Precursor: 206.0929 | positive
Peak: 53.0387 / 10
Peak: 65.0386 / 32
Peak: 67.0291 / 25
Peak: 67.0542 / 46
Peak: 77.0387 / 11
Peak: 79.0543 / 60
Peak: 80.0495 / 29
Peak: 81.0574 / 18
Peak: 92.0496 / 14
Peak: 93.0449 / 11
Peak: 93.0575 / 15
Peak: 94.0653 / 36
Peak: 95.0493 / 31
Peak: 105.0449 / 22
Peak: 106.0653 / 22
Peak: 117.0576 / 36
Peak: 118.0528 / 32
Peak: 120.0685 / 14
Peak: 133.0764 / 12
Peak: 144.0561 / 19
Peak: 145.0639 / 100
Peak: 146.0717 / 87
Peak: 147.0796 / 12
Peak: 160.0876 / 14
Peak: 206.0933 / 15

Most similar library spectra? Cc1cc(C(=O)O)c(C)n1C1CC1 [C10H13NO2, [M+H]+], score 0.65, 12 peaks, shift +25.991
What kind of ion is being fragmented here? [M+H]+
Candidate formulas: C10H11N3O2 (+2.4 ppm), C7H12FN3O3 (-3.1 ppm)
What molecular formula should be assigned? C10H11N3O2
Exercise: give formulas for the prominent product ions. 160.0876 C9H10N3+; 146.0717 C8H8N3+; 144.0561 C8H6N3+
Present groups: carboxylic acid; pyrazole; pyrimidine
Elucidated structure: CC(C)c1ccnc2cc(C(=O)O)nn12
Instrument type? Orbitrap ID-X
CE: NCE 60%
